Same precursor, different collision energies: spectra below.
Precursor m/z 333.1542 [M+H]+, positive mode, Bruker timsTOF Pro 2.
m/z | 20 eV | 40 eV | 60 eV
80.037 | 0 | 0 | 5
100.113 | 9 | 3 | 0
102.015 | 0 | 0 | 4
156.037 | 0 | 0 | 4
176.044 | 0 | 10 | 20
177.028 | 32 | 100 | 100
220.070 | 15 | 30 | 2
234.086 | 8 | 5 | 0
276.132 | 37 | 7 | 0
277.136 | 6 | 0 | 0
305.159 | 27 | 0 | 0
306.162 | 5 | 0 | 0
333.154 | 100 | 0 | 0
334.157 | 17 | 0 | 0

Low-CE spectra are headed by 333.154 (C14H20F3N4O2+); high-CE spectra are headed by 177.028 (C6H4F3N2O+).
1. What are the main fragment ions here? 305.159 C13H20F3N4O+; 276.132 C12H17F3N3O+; 220.070 C8H9F3N3O+; 177.028 C6H4F3N2O+; 176.044 C6H5F3N3+
2. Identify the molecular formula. C14H19F3N4O2
3. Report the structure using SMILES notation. CC(C)CN1CCN(C(=O)c2cc(C(F)(F)F)n(C)n2)CC1=O
4. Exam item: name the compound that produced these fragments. 4-[1-methyl-5-(trifluoromethyl)-1H-pyrazole-3-carbonyl]-1-(2-methylpropyl)piperazin-2-one
